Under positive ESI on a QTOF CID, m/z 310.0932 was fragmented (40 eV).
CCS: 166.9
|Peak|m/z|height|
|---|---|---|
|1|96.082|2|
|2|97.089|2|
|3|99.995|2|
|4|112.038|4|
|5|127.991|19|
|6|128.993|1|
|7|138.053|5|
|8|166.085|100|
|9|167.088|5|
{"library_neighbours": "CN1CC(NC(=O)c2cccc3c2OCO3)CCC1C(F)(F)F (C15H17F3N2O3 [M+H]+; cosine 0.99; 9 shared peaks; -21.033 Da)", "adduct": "[M+H]+", "formula": "C12H15ClF3N3O", "precursor_ion": "C12H16ClF3N3O+", "fragments": "166.085 C7H11F3N+, 138.053 C5H7F3N+, 127.991 C5H3ClNO+", "rdbe": "5", "smiles": "CN1CC(NC(=O)c2cc(Cl)c[nH]2)CCC1C(F)(F)F", "name": "4-chloro-N-[1-methyl-6-(trifluoromethyl)piperidin-3-yl]-1H-pyrrole-2-carboxamide"}
